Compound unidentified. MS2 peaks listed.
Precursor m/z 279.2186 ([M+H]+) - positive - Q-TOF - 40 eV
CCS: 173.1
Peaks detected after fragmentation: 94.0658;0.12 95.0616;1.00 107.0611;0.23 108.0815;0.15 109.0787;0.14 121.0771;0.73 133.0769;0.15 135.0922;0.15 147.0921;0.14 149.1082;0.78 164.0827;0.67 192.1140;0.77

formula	C15H26N4O
smiles	C1(c2ccnn2C)CCN(C(=O)N(CC)C(C)C)CC1
